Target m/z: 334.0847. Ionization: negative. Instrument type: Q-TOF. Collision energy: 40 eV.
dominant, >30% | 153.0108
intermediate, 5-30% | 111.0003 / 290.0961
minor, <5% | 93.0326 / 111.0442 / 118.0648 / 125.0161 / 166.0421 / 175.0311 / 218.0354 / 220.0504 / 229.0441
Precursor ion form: [M-H]-. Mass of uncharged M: 335.0924. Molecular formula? C17H18ClNO4. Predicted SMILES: CC(c1ccc(C(=O)O)o1)N1CCOC(c2ccc(Cl)cc2)C1.
